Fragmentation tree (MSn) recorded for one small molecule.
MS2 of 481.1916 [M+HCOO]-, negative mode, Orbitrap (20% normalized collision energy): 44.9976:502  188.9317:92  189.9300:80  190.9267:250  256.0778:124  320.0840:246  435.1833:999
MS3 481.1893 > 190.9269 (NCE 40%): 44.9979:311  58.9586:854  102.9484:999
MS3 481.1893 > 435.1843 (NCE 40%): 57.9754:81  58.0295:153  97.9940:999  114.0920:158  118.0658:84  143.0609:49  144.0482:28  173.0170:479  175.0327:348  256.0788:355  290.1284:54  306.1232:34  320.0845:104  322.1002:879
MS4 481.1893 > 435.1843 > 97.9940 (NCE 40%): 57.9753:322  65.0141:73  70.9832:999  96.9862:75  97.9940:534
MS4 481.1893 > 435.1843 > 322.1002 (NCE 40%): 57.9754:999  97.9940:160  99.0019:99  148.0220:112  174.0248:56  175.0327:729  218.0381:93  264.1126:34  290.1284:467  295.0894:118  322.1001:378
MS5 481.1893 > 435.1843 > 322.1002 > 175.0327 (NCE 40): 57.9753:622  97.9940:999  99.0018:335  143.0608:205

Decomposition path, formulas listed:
C25H29N4O4S- -(CH2O2)-> C24H27N4O2S- -(C21H25N2O2)-> C3H2N2S-
formula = C24H28N4O2S
smiles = Cc1ccc(CNC(=O)c2ccc(-n3ccnc3SCC(=O)NC(C)(C)C)cc2)cc1
